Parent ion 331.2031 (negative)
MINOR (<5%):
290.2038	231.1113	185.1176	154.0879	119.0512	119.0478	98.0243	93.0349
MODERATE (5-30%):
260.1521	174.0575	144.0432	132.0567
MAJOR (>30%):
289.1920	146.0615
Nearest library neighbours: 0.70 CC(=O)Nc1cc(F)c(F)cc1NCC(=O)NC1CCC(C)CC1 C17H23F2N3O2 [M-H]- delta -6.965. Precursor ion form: [M-H]-. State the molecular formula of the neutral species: C19H28N2O3. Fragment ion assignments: 289.1920 C17H25N2O2-, 260.1521 C15H20N2O2-, 174.0575 C10H8NO2-, 154.0879 C8H12NO2-, 146.0615 C9H8NO-, 132.0567 C9H8O-, 119.0512 C8H7O-. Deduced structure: CCOc1ccc(C2CC2NC(=O)C(NC(C)=O)C(C)(C)C)cc1. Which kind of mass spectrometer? Bruker timsTOF Pro 2. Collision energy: 40 eV. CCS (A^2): 194.8.
